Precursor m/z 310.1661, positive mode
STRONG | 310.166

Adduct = [M+H]+
Formula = C17H19N5O
Rdbe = 11
Instrument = Orbitrap ID-X
Collision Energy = NCE 20%
